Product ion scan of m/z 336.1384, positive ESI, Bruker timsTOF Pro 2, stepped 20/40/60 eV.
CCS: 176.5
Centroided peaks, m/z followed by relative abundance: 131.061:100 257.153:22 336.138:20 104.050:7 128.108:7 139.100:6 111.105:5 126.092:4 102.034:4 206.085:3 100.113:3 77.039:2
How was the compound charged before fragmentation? [M+H]+
Give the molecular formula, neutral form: C16H21N3O3S
Main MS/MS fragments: 257.153 C15H19N3O+; 139.100 C8H13NO+; 131.061 C8H7N2+; 128.108 C7H14NO+; 126.092 C7H12NO+; 111.105 C7H13N+; 104.050 C7H6N+; 102.034 C7H4N+
Enter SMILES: CC1CCN(C(=O)CN(c2cccc(C#N)c2)S(C)(=O)=O)CC1
